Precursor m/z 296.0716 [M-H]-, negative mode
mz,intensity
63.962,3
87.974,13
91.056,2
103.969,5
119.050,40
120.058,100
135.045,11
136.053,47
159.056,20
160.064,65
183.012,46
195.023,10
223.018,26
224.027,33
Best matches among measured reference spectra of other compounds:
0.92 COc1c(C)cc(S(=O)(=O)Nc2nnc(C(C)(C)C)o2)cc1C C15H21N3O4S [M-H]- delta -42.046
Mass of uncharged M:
297.0783
Elemental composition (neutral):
C12H15N3O4S
For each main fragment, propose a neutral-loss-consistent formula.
183.012 C8H7O3S-, 119.050 C8H7O-
Which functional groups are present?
methoxy; sulfonamide; benzene ring
Structural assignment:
COc1c(C)cc(S(=O)(=O)Nc2nnc(C)o2)cc1C
Instrument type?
Bruker timsTOF Pro 2
Which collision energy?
60 eV
CCS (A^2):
170.5
